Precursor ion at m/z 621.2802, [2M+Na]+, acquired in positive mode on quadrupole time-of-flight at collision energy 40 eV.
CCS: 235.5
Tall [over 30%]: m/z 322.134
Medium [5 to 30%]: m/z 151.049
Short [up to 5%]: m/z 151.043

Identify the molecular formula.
C14H19F2N3O2
Enter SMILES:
Fc1ccc(F)cc1C(C)N(C)C(=O)NCC(=O)N(C)C
